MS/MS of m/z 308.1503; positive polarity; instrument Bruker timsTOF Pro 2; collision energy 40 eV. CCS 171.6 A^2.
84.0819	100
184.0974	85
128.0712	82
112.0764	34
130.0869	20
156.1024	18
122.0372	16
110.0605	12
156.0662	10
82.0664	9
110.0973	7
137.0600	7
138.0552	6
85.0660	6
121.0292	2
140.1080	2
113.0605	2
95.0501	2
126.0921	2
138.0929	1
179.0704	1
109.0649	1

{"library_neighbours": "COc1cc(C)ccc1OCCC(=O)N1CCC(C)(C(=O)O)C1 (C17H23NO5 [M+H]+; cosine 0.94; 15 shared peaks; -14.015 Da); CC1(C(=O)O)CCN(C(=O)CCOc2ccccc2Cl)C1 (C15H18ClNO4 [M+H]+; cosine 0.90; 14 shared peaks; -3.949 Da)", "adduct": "[M+H]+", "candidate_formulas": "C17H25NS2 (+0.6 ppm), C16H21NO5 (+3.4 ppm), C14H18FN5O2 (-4.7 ppm), C11H21F4NO4 (+7.7 ppm), C11H19F2N5O3 (-8.4 ppm); 23 CHNOPSFCl formulas within 10 ppm", "formula": "C16H21NO5", "smiles": "COc1ccccc1OCCC(=O)N1CCC(C)(C(=O)O)C1"}
